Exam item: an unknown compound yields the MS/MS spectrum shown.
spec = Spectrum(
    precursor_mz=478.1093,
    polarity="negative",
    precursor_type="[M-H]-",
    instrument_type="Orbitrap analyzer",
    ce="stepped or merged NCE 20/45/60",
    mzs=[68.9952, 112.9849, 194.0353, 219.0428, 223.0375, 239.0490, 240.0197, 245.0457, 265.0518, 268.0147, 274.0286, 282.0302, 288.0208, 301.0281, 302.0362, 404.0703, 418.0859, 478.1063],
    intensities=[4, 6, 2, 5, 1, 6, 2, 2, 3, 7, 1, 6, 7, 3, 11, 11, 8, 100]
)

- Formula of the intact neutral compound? C24H19ClFN5O3
- Propose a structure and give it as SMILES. N#Cc1ccc(Cn2nc(-c3cc(Cl)c(NCC(O)CO)nc3F)c3ccccc3c2=O)cc1
- Name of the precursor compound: HBV-IN-4
